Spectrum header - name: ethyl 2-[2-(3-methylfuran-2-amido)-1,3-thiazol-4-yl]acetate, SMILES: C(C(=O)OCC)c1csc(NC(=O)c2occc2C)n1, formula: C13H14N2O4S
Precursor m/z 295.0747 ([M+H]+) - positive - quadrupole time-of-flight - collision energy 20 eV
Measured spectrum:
<mzs>109.029 221.039 223.036 267.044 277.065 295.075</mzs>
<intensities>16 100 6 3 3 56</intensities>
<annotation>"C6H5O2+" "C10H9N2O2S+" "" "C11H11N2O4S+" "C13H13N2O3S+" "C13H15N2O4S+"</annotation>
CCS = 167.4
